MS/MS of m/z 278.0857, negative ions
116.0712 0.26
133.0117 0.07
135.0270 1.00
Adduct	[M-H]-
Neutral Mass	279.0929
Formula	C14H17NO3S
Fragments	135.0270 C8H7S-; 133.0117 C8H5S-; 116.0712 C5H10NO2-
Groups	carboxylic acid; amide; thioether; benzene ring
Smiles	CCN(CCC(=O)O)C(=O)C1CSc2ccccc21
Name	3-[1-(2,3-dihydro-1-benzothiophen-3-yl)-N-ethylformamido]propanoic acid
Instrument	Bruker timsTOF Pro 2
Collision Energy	40 eV
Ccs	177.9
